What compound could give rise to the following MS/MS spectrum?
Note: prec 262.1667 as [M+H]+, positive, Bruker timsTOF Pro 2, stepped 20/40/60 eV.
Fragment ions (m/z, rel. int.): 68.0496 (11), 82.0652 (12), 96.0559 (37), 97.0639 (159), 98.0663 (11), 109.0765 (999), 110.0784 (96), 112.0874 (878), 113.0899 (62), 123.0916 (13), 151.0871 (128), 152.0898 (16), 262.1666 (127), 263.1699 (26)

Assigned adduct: [M+H]+. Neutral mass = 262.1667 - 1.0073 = 261.1594 Da.
10 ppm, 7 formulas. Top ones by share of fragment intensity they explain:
C13H19N5O +1.8 ppm, 91%
C10H20FN5O2 -2.6 ppm, 86%
C11H24N3O2P -4.6 ppm, 86%
C12H23NO5 +6.9 ppm, 45%
Going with C13H19N5O here - most fragments fit it, +1.8 ppm off, RDBE 7.
Top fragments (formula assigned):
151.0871 C8H11N2O+, loss of C5H9N3
112.0874 C5H10N3+, loss of C8H10N2O
109.0765 C6H9N2+, loss of C7H11N3O
96.0559 C4H6N3+, loss of C9H14N2O
Fragment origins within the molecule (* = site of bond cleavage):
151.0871 *C(=O)CCc1cnn(C)c1C
112.0874 *N(C)c1ccn(C)n1
109.0765 *Cc1cnn(C)c1C
Output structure Cc1c(CCC(=O)N(C)c2ccn(C)n2)cnn1C, formula C13H19N5O.
